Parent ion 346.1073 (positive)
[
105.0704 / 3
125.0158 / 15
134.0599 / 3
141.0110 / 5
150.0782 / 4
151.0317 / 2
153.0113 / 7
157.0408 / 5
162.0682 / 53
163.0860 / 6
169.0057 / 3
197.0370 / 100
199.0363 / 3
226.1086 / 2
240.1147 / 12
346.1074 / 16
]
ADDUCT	[M+H]+
FORMULA	C16H16ClN5O2
DIAGNOSTIC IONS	125.0158 = chlorobenzyl
RDBE	11
SMILES	Cn1cc2c(NCCc3cc(Cl)c4c(c3)OCCO4)ncnc2n1
INSTRUMENT	Bruker timsTOF Pro 2
COLLISION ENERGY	40 eV
CCS	177.7
